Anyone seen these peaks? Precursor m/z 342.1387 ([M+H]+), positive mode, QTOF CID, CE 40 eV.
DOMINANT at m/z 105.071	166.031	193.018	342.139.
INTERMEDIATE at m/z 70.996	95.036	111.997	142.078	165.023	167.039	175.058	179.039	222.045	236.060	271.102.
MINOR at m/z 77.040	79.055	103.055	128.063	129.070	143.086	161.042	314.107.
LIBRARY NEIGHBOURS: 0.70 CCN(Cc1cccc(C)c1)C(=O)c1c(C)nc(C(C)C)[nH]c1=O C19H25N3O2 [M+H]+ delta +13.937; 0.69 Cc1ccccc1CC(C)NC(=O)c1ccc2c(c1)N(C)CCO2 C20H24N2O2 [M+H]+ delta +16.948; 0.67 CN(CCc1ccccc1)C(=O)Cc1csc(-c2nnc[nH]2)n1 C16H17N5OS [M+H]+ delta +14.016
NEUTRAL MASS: 341.1310
CANDIDATE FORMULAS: C17H19N5OS (+1.1 ppm), C11H21F2N5O3S (-5.6 ppm), C13H21F2NO7 (+8.3 ppm), C14H23N5OS2 (-8.7 ppm), C14H29ClNO2PS (-9.1 ppm); 54 CHNOPSFCl formulas within 10 ppm
FORMULA: C17H19N5OS
PRECURSOR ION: C17H20N5OS+
FRAGMENTS: 236.060 C9H10N5OS+, 222.045 C8H8N5OS+, 193.018 C7H5N4OS+, 167.039 C6H7N4S+, 166.031 C8H8NOS+, 165.023 C6H5N4S+, 105.071 C8H9+
DIAGNOSTIC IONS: 77.040 = phenyl
SMILES: c1ccc(CN(CC)C(=O)c2sc(-c3nnc[nH]3)nc2C)cc1C
